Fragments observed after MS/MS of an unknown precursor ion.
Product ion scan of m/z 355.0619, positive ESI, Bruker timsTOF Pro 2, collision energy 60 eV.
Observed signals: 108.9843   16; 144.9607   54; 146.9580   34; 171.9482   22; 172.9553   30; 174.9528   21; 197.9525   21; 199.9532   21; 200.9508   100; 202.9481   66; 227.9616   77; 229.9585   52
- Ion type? [M+H]+
- What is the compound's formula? C16H16Cl2N2O3
- Which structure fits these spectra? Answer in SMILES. C=C(C)CN(CC)C(=O)CN1C(=O)c2cc(Cl)c(Cl)cc2C1=O
